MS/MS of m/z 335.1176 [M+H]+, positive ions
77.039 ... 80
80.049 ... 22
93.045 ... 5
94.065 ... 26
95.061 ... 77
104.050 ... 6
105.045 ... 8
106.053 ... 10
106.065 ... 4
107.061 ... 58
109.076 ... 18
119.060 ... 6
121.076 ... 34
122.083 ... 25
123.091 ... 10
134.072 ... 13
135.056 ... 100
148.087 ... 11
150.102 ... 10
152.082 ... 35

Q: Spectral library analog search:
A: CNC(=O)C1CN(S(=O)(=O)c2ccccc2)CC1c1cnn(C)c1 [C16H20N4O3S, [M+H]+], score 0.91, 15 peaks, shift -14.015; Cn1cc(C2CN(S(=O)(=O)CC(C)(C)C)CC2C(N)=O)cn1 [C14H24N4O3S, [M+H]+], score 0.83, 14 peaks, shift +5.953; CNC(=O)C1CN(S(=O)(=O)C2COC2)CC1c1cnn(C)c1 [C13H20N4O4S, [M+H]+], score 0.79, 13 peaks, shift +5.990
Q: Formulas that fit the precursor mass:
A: C15H15F5N2O (-0.4 ppm), C15H18N4O3S (+1.1 ppm), C15H21ClF2N2S (+6.3 ppm); 76 CHNOPSFCl formulas within 10 ppm
Q: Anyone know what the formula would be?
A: C15H18N4O3S
Q: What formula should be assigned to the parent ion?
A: C15H19N4O3S+
Q: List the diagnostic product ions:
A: 77.039 = phenyl
Q: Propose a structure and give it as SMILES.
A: Cn1cc(C2CN(S(=O)(=O)c3ccccc3)CC2C(N)=O)cn1
Q: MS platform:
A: Bruker timsTOF Pro 2
Q: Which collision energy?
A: 60 eV
Q: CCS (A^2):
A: 179.7
